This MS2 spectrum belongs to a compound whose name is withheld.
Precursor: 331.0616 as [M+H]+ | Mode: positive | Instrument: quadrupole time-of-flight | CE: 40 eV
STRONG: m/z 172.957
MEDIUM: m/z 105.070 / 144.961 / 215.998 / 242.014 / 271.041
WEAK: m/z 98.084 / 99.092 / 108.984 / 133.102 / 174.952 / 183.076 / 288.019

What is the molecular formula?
C14H16Cl2N2O3
Output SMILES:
O=C(O)CCN1CCN(C(=O)c2cc(Cl)cc(Cl)c2)CC1
